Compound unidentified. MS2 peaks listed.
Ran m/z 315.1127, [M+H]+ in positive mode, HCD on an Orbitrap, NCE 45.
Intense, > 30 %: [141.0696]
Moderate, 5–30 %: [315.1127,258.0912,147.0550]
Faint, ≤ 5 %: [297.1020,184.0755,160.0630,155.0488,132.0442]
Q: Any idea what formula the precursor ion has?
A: C20H15N2O2+
Q: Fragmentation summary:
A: 155.0488 C11H7O+, 147.0550 C8H7N2O+, 141.0696 C11H9+
Q: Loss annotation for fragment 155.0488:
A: C9H8N2O
Q: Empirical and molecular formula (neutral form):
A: C20H14N2O2
Q: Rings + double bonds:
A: 15
Q: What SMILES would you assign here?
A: O=C(Cn1cnc2ccccc2c1=O)c1ccc2ccccc2c1
Q: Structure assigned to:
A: 3-[2-(2-naphthyl)-2-oxoethyl]-4(3H)-quinazolinone
